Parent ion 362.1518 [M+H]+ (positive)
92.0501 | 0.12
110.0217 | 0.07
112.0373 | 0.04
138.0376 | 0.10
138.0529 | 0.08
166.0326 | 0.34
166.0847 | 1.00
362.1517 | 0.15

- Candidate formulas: C12H26Cl2FN5O2 (-0.7 ppm), C16H22F3N3OS (+2.6 ppm), C11H23N9OS2 (-6.0 ppm), C12H29Cl2N5OS (-6.8 ppm), C9H19F4N9S (+6.9 ppm); 78 CHNOPSFCl formulas within 10 ppm
- Elemental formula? C16H22F3N3OS
- What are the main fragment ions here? 166.0847 C7H11F3N+; 166.0326 C8H8NOS+; 138.0376 C7H8NS+
- Proposed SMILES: CSCc1cccnc1C(=O)N(C)C1CCN(CC(F)(F)F)CC1
- Instrument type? Bruker timsTOF Pro 2
- CE: stepped 20/40/60 eV
- CCS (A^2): 174.7
